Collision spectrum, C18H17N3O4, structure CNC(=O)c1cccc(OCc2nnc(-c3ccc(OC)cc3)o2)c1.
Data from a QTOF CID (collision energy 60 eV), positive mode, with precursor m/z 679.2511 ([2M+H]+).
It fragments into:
<mzs>133.0653 135.0446 189.0663 281.0916 309.0874</mzs>
<intensities>8 37 29 4 100</intensities>
<annotation>"" "C8H7O2+" "C10H9N2O2+" "C16H13N2O3+" "C17H13N2O4+"</annotation>
